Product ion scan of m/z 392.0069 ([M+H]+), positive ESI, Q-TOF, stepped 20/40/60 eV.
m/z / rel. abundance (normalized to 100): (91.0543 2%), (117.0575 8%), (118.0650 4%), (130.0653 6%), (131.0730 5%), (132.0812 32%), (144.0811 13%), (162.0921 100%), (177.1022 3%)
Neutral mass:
390.9990
Suggest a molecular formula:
C16H14BrN3O2S
Precursor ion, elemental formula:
C16H15BrN3O2S+
Output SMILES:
OCC1CN(Cc2nc(-c3cc(Br)cs3)no2)c2ccccc21
